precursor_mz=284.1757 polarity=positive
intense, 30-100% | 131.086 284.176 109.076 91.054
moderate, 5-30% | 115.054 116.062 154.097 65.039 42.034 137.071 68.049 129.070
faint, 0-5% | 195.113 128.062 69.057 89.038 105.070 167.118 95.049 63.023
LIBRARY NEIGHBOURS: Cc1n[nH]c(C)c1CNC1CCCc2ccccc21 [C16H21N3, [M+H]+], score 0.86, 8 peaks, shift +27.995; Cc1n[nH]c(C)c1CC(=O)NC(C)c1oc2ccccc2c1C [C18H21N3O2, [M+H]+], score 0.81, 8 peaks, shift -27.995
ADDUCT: [M+H]+
NEUTRAL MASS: 283.1685
FORMULA: C17H21N3O
FRAGMENTS: 154.097 C7H12N3O+, 137.071 C7H9N2O+, 131.086 C10H11+, 116.062 C9H8+, 115.054 C9H7+, 109.076 C6H9N2+, 91.054 C7H7+, 42.034 C2H4N+
DIAGNOSTIC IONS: 91.054 = benzyl/tropylium
SMILES: Cc1ccc2c(c1)CCC2NC(=O)Cc1c(C)n[nH]c1C
INSTRUMENT: Orbitrap ID-X, MSn scans merged into one pseudo-MS2
COLLISION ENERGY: merged NCE 20/30/40/60
